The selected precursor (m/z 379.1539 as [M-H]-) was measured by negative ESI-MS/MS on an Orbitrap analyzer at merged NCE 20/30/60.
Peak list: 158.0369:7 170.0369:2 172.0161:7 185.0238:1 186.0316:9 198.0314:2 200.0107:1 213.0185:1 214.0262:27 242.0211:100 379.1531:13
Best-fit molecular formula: C23H24O5. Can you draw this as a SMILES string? CC(C)=CCCC(C)=CCOc1ccc2oc3cc(O)cc(O)c3c(=O)c2c1. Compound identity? 7-[(2E)-3,7-dimethylocta-2,6-dienoxy]-1,3-dihydroxyxanthen-9-one. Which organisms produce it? Cratoxylum cochinchinense.
